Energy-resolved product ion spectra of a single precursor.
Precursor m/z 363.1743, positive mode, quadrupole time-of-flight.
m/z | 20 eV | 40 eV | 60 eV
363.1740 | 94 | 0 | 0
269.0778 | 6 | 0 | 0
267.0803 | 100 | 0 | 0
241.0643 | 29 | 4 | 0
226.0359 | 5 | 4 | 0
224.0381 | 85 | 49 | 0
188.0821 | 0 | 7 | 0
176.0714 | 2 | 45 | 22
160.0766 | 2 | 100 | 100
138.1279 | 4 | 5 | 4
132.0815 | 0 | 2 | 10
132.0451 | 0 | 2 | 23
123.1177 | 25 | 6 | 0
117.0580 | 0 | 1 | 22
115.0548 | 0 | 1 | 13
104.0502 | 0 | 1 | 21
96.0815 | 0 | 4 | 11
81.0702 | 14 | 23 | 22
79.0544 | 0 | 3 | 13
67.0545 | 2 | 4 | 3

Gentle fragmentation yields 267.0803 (C12H15N2O3S+) as the main ion, while stronger fragmentation makes 160.0766 (C10H10NO+) the main ion.
{"adduct": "[M+H]+", "fragments": "267.0803 C12H15N2O3S+, 241.0643 C10H13N2O3S+, 224.0381 C10H10NO3S+, 160.0766 C10H10NO+, 132.0815 C9H10N+, 132.0451 C8H6NO+, 123.1177 C9H15+, 117.0580 C8H7N+", "formula": "C19H26N2O3S", "smiles": "CC1CC2CCCCC2N1S(=O)(=O)c1ccc(N2CCCC2=O)cc1"}
